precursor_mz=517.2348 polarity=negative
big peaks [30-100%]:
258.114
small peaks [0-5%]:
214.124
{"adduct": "[2M-H]-", "neutral_mass": "259.1208", "formula": "C15H17NO3", "fragments": "258.114 C15H16NO3-", "smiles": "C1C(C(=O)NCc2cccc(C(=O)O)c2)C1C1CC1", "name": "3-[({[1,1'-bi(cyclopropane)]-2-yl}formamido)methyl]benzoic acid", "instrument": "Bruker timsTOF Pro 2", "collision_energy": "20 eV", "ccs": "228.2"}
